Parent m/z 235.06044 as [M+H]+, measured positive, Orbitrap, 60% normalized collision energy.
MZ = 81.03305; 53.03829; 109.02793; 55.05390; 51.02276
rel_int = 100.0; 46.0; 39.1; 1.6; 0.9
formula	C12H10O5
smiles	O=Cc1ccc(COCc2ccc(C=O)o2)o1
name	Cirsiumaldehyde
